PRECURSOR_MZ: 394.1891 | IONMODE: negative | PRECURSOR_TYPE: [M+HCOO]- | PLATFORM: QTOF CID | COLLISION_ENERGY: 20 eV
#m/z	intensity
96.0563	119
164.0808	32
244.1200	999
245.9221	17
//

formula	C20H23N5O
fragments	244.1200 C12H14N5O-; 96.0563 C4H6N3-
name	3-{[1-(2-phenylethyl)-1H-imidazol-2-yl]methyl}-1-[1-(pyridin-4-yl)ethyl]urea
smiles	N(Cc1nccn1CCc1ccccc1)C(=O)NC(C)c1ccncc1
